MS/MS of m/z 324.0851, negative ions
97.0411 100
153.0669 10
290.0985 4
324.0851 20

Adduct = [M-H]-
Candidate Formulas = C14H19N3O2S2 (+1.6 ppm), C11H18ClF2N5S (-4.8 ppm), C14H14ClF2N5 (+5.5 ppm); 62 CHNOPSFCl formulas within 10 ppm
Formula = C14H19N3O2S2
Smiles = Cc1cc(NC(=O)C(C)SCc2csc(C(C)C)n2)on1
Name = N-(3-methyl-1,2-oxazol-5-yl)-2-({[2-(propan-2-yl)-1,3-thiazol-4-yl]methyl}sulfanyl)propanamide
Instrument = Bruker timsTOF Pro 2
Collision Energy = 20 eV
Ccs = 181.2
